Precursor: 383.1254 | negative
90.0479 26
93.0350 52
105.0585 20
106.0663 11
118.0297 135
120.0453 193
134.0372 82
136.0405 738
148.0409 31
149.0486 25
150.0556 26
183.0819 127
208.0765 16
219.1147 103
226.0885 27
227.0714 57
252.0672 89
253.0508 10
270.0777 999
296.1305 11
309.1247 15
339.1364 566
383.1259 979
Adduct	[M-H]-
Formula	C20H20N2O6
Fragments	339.1364 C19H19N2O4-, 252.0672 C15H10NO3-, 183.0819 C13H11O-, 136.0405 C7H6NO2-, 134.0372 C8H6O2-, 120.0453 C7H6NO-, 118.0297 C7H4NO-, 93.0350 C6H5O-
Smiles	NC(=O)c1ccccc1OCc1cccc(C(=O)N2CCOCC2C(=O)O)c1
Instrument	Bruker timsTOF Pro 2
Collision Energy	20/40/60 eV combined
Ccs	184.6
